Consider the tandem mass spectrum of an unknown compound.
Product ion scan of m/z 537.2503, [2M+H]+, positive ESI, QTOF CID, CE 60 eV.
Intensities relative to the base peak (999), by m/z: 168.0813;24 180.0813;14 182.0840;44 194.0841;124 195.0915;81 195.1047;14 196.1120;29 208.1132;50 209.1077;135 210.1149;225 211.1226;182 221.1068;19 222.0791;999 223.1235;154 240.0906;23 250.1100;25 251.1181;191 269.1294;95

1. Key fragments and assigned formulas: 269.1294 C16H17N2O2+; 251.1181 C16H15N2O+; 223.1235 C15H15N2+; 222.0791 C14H10N2O+; 211.1226 C14H15N2+; 209.1077 C14H13N2+; 195.0915 C13H11N2+; 194.0841 C13H10N2+
2. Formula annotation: C16H16N2O2
3. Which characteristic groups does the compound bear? amide; alcohol; benzene ring; indole
4. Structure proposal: CCn1c2ccccc2c2cc(NC(=O)CO)ccc21
